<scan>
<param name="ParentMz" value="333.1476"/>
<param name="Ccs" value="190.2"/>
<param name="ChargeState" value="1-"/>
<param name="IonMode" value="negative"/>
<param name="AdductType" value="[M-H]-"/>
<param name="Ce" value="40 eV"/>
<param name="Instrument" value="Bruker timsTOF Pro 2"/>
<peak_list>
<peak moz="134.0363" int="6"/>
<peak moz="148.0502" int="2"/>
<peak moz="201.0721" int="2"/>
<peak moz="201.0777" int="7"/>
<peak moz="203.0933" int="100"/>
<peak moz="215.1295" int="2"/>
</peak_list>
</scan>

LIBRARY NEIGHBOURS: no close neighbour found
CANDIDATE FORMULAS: C18H18N6O (+2.0 ppm), C17H23ClN4O (-3.5 ppm), C13H24FN4O3P (-6.4 ppm), C13H26F3O4P (+8.4 ppm), C12H23ClN6O3 (+8.6 ppm); 49 CHNOPSFCl formulas within 10 ppm
FORMULA: C18H18N6O
FRAGMENTS: 203.0933 C10H11N4O-, 201.0777 C10H9N4O-, 134.0363 C6H4N3O-
GROUPS: amide; tertiary amine; nitrile; benzene ring; piperazine; imidazole
SMILES: N#Cc1c[nH]c(C(=O)N2CCN(Cc3nc4ccccc4[nH]3)CC2)c1
NAME: 5-{4-[(1H-1,3-benzodiazol-2-yl)methyl]piperazine-1-carbonyl}-1H-pyrrole-3-carbonitrile
